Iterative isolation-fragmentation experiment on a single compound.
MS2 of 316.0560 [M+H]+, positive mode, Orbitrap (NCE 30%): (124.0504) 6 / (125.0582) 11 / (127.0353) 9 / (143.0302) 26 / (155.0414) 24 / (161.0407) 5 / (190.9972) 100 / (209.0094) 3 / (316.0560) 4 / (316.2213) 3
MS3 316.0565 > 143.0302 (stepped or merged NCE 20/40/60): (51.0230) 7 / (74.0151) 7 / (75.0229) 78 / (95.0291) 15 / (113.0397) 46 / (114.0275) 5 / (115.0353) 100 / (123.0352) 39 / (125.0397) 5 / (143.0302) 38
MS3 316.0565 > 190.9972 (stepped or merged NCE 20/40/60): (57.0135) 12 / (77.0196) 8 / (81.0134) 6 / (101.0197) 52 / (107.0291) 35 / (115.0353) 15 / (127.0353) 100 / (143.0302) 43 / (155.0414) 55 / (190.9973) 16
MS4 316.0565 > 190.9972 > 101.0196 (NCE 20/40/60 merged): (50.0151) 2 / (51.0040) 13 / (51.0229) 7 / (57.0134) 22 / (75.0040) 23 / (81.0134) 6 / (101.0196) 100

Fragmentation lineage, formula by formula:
C12H12F2N3O3S+ -(C5H7N3O)-> C7H5F2O2S+
Formula	C12H11F2N3O3S
Smiles	Cc1cc(F)c(S(=O)(=O)Nc2nnc(C3CC3)o2)cc1F
